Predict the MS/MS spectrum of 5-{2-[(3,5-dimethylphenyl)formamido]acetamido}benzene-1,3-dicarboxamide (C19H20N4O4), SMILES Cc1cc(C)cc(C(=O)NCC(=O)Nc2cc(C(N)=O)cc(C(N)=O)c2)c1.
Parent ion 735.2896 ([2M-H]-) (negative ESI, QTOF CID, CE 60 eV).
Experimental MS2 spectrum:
135.0568 44
149.0615 66
178.0618 999
179.0580 58
188.0720 569
189.0799 79
367.1414 108
